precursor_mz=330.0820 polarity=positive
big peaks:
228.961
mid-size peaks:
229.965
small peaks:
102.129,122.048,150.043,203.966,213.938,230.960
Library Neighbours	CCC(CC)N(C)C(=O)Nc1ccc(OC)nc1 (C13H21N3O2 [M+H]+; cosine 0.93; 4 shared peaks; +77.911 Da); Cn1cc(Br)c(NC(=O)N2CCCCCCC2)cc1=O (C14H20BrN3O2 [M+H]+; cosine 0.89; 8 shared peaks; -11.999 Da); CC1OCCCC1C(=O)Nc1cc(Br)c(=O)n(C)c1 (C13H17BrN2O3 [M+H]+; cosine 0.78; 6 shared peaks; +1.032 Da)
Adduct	[M+H]+
Formula	C13H20BrN3O2
Fragments	228.961 C7H6BrN2O2+; 150.043 C7H6N2O2+; 122.048 C6H6N2O+; 102.129 C6H16N+
Groups	urea, pyridine, aryl bromide
Name	1-(5-bromo-1-methyl-2-oxo-1,2-dihydropyridin-4-yl)-3,3-dipropylurea
Smiles	CCCN(CCC)C(=O)Nc1cc(=O)n(C)cc1Br
Instrument	Bruker timsTOF Pro 2
Collision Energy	40 eV
